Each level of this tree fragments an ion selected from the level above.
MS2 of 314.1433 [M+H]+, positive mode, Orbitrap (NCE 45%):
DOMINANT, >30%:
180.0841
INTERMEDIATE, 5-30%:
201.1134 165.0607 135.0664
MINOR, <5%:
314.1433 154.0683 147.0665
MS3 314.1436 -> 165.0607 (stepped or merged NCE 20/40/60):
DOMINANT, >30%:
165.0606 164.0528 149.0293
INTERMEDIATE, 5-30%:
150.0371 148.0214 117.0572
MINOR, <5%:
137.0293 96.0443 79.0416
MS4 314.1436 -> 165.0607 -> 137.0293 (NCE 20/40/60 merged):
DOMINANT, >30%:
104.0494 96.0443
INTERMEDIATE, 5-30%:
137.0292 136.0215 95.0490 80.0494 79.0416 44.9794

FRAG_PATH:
C16H20N5S+ -(C7H9N4)-> C9H11NS+ -(C2H4)-> C7H7NS+
- Which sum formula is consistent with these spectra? C16H19N5S
- SMILES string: CCc1csc(C2CCCN(c3ncnc4[nH]ccc34)C2)n1
